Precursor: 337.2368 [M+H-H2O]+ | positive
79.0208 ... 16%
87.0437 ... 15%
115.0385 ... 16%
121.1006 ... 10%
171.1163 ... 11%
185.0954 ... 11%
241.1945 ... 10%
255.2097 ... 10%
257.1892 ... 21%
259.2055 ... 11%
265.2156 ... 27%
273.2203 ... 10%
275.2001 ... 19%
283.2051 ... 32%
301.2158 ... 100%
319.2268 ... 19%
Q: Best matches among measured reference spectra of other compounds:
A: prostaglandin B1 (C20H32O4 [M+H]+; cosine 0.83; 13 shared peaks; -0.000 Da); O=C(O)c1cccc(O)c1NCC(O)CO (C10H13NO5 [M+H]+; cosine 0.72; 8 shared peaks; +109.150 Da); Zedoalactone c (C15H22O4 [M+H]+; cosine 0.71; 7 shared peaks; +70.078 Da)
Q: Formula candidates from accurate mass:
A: C20H34O5 (-1.5 ppm), C13H34N6O3S (-3.4 ppm), C11H28F2N10O (-4.2 ppm); 12 CHNOPSFCl formulas within 5 ppm
Q: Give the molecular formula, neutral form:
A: C20H34O5
Q: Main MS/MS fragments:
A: 301.2158 C20H29O2+; 283.2051 C20H27O+; 265.2156 C17H29O2+
Q: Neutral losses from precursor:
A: H4O2 (two waters) to 301.2158
Q: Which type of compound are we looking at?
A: Fatty Acyls / Eicosanoids
Q: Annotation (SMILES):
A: CCCCCC(O)C=CC1C(O)CC(O)C1CC=CCCCC(=O)O
Q: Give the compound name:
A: (Z)-7-[(1R,3R,5S)-3,5-dihydroxy-2-[(E,3S)-3-hydroxyoct-1-enyl]cyclopentyl]hept-5-enoic acid
Q: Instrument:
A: Orbitrap ID-X
Q: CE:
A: 20% (normalized)
